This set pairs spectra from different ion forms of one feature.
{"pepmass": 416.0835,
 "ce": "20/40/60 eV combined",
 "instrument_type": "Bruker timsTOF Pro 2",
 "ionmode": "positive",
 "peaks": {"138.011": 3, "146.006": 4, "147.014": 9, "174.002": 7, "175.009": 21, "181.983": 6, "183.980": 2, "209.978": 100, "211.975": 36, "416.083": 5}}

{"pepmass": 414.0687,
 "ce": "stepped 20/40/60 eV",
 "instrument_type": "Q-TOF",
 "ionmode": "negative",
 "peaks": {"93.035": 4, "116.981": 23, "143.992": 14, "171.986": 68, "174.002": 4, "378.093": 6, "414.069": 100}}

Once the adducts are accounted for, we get 415.0762 from 416.0835 as [M+H]+, 415.0760 from 414.0687 as [M-H]-.
Formula	C20H18ClN3O3S
Fragments	from the [M+H]+ precursor, 209.978 C9H5ClNOS+, 181.983 C8H5ClNS+, 174.002 C9H4NOS+, 147.014 C8H5NS+, 146.006 C8H4NS+
Smiles	O=C(Oc1ccccc1)N1CCN(C(=O)c2c[nH]cc2-c2ccc(Cl)s2)CC1
